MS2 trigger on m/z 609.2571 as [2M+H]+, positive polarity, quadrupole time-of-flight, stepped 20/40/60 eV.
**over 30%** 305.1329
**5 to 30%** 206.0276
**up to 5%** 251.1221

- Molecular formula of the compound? C16H20N2O2S
- double_bond_equivalents: 8
- Which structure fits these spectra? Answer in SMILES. O=C1CCSc2ccc(C(=O)N3CCCCCC3)cc2N1
